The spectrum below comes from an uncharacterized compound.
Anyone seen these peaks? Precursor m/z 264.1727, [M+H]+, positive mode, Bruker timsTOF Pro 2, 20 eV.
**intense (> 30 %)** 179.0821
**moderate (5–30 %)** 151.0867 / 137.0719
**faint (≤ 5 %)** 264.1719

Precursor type [M+H]+; M(neutral) = 264.1727 - 1.0073 = 263.1654 Da.
Neutral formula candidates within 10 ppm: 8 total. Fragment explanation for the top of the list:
C13H26ClNO2 +0.8 ppm, 95%
C12H26NO3P +1.5 ppm, 95%
C14H21N3O2 +7.8 ppm, 100%
Top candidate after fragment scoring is C14H21N3O2 at +7.8 ppm with RDBE 6.
Breaking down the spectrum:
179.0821 C9H11N2O2+, loss of C5H11N
151.0867 C8H11N2O+, loss of C6H11NO
137.0719 C7H9N2O+, loss of C7H13NO
Substructure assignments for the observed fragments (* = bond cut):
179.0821 *C(=O)CCc1c(C)nc(C)[nH]c1=O
151.0867 *CCc1c(C)nc(C)[nH]c1=O
137.0719 *Cc1c(C)nc(C)[nH]c1=O
The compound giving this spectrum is N-(1-cyclopropylethyl)-3-(2,4-dimethyl-6-oxo-1,6-dihydropyrimidin-5-yl)propanamide, C14H21N3O2, SMILES Cc1nc(C)c(CCC(=O)NC(C)C2CC2)c(=O)[nH]1.
